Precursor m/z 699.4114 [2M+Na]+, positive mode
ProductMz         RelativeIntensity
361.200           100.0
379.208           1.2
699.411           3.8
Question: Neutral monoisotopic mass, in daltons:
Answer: 338.2107
Question: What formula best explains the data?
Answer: C20H26N4O
Question: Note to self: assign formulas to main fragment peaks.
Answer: 361.200 C20H26N4NaO+
Question: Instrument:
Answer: Bruker timsTOF Pro 2
Question: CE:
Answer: 20 eV
Question: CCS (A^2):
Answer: 282.0
